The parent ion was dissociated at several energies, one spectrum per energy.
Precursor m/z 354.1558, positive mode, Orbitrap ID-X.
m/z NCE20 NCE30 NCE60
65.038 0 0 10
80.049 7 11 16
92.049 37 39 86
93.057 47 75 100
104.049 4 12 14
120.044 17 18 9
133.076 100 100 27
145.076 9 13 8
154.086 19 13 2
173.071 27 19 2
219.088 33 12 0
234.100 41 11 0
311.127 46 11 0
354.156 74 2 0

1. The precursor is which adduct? [M+H]+
2. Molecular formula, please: C18H19N5O3
3. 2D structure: O=C(Nc1cc(OC)cc(OC)c1)c1nnn(Cc2ccncc2)c1C
